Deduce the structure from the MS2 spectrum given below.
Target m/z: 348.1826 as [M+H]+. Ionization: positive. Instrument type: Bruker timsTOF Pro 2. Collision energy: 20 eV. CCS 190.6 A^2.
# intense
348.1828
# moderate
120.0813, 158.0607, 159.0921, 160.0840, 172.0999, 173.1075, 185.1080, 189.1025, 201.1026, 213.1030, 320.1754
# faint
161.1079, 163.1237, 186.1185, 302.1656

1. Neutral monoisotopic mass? 347.1746
2. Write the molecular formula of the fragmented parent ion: C20H22N5O+
3. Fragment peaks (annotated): 189.1025 C11H13N2O+; 173.1075 C11H13N2+; 172.0999 C11H12N2+; 163.1237 C10H15N2+; 159.0921 C10H11N2+; 158.0607 C10H8NO+; 120.0813 C8H10N+
4. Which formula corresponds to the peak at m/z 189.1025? C11H13N2O+
5. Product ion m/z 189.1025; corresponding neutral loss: C9H9N3
6. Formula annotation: C20H21N5O
7. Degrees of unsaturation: 13
8. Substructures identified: amide, aniline nitrogen, benzene ring, pyrrolidine
9. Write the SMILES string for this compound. n1(-c2cccc(C)c2)cc(C(=O)Nc2ccccc2N2CCCC2)nn1
